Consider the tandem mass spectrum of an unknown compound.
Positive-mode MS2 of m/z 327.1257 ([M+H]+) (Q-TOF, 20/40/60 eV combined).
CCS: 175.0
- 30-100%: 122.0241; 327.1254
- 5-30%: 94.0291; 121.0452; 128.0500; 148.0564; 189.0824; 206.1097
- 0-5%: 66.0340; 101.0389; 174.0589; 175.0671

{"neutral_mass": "326.1179", "precursor_ion": "C17H16FN4O2+", "formula": "C17H15FN4O2", "smiles": "Cc1nccn1-c1ccc(F)cc1CNC(=O)c1ccc(O)nc1"}
